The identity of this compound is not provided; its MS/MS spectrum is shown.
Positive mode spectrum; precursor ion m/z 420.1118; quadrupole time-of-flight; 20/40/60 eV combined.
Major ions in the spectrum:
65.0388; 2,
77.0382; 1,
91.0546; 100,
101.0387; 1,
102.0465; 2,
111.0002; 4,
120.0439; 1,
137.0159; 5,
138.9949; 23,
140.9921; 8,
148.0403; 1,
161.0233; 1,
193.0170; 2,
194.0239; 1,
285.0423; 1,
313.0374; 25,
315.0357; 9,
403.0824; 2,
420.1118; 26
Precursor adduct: [M+H]+. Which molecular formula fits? C23H18ClN3O3. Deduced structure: O=C(NCc1ccccc1)c1cccc(OCc2nnc(-c3ccc(Cl)cc3)o2)c1. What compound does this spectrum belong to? N-benzyl-3-{[5-(4-chlorophenyl)-1,3,4-oxadiazol-2-yl]methoxy}benzamide.
